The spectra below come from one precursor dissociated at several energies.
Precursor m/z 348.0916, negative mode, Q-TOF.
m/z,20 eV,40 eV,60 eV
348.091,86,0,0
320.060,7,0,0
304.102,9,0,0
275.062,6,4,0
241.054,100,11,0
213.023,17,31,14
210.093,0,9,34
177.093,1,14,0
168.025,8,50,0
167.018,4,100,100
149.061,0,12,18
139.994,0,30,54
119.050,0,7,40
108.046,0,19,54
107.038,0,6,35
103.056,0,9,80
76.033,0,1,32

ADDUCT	[M-H]-
FRAGMENTS	213.023 C9H9O4S-; 168.025 C8H8O2S-; 167.018 C8H7O2S-; 149.061 C9H9O2-; 139.994 C6H4O2S-; 119.050 C8H7O-; 108.046 C6H6NO-; 107.038 C6H5NO-
FORMULA	C17H19NO5S
SMILES	c1(NS(=O)(=O)c2ccc(CCC(=O)O)cc2)ccccc1OCC
